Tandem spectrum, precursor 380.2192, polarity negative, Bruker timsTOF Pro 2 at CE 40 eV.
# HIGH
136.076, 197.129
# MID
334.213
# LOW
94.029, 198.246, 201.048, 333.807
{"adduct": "[M+HCOO]-", "formula": "C18H29N3O3", "neutral_losses": "CH2O2 (formic acid from the adduct) to 334.213", "smiles": "CC1CC1N1CC(NC(=O)NC2CCCC23CCOCC3)CC1=O"}
